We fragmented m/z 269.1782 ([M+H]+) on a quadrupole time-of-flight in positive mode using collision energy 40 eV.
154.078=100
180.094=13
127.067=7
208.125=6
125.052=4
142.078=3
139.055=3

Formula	C13H21FN4O
Precursor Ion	C13H22FN4O+
Smiles	CCc1ncnc(N2CCC(NCCO)CC2)c1F
